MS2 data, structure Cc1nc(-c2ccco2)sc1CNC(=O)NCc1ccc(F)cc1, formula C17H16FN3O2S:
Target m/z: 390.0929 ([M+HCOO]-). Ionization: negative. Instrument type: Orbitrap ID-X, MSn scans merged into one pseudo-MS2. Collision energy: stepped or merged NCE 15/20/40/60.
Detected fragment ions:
44.998: 100; 70.995: 9; 179.062: 6; 193.043: 3 C9H9N2OS-; 344.087: 26 C17H15FN3O2S-
390.093: 2
